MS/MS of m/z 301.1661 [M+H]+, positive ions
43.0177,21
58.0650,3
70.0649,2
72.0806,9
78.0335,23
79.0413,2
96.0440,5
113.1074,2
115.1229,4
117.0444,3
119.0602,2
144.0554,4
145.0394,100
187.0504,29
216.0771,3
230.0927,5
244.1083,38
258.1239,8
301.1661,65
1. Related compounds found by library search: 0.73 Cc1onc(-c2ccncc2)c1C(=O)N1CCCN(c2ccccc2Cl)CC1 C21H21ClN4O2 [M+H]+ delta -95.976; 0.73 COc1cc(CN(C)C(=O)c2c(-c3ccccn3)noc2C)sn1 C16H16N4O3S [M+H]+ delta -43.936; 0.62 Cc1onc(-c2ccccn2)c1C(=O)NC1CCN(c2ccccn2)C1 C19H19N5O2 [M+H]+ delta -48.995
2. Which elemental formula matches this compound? C16H20N4O2
3. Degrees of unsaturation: 9
4. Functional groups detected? amide; tertiary amine; pyridine
5. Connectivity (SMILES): n1oc(C)c(C(=O)N2CCCN(C)CC2)c1-c1cccnc1
6. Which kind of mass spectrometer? Orbitrap ID-X
7. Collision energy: stepped or merged NCE 20/30/60
